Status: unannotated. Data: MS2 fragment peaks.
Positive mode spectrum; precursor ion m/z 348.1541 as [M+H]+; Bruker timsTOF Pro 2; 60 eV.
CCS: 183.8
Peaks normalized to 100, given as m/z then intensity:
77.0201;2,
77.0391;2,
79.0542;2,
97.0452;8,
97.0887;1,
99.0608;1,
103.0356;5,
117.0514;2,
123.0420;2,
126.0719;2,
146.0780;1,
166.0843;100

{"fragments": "166.0843 C7H11F3N+, 103.0356 C5H5F2+, 97.0452 C6H6F+", "formula": "C15H20F3N3O3", "smiles": "O(C)C(=O)c1[nH]c(C)cc1NC(=O)CN1CCC(C(F)(F)F)CC1"}
